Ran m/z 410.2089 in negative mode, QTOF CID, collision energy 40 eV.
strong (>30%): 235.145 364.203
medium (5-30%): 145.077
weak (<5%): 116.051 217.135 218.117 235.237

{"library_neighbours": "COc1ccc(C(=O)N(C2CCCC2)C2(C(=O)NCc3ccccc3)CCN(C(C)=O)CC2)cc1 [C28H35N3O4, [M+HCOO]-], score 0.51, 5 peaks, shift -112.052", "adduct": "[M+HCOO]-", "formula": "C22H27N3O2", "smiles": "O=C(CNC(=O)C12CC3CC(CC(C3)C1)C2)NCc1cc2ccccc2[nH]1"}
